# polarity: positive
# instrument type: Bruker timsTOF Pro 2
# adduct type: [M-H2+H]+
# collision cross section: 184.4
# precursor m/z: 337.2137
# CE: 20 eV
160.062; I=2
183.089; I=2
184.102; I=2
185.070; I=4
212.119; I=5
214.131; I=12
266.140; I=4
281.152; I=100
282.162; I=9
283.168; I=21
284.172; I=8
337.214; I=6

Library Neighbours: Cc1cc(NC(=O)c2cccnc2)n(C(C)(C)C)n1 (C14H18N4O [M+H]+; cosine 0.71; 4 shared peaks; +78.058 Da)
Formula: C19H26N6
Fragments: 283.168 C15H19N6+, 282.162 C15H18N6+, 281.152 C15H17N6+, 266.140 C15H16N5+, 212.119 C13H14N3+
Smiles: C(Nc1cnn(-c2cc(C)ccc2C)c1C)c1ncnn1C(C)(C)C
